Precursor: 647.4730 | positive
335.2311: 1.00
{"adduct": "[2M+Na]+", "formula": "C17H32N2O3", "fragments": "335.2311 C17H32N2NaO3+", "instrument": "Bruker timsTOF Pro 2", "collision_energy": "20 eV", "ccs": "270.0"}
